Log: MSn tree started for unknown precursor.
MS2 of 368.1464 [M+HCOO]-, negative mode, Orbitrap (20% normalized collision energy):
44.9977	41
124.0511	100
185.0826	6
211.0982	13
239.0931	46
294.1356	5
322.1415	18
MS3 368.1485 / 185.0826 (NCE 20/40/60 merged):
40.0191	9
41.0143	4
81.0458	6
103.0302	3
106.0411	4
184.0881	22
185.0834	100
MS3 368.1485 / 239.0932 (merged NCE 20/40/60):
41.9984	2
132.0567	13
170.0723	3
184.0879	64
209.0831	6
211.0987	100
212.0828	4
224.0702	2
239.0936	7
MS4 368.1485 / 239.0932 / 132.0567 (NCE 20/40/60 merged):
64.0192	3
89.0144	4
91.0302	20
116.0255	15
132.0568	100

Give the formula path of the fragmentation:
C17H18N7O3-, minus C7H9N3O3 gives C10H9N4-
C17H18N7O3-, minus C4H7N3O2 gives C13H11N4O-, minus C6H5NO gives C7H6N3-
Predicted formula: C16H17N7O
Assigned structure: Cc1cc(N2CC(O)(c3cnnn3C)C2)nc(-c2ccccn2)n1
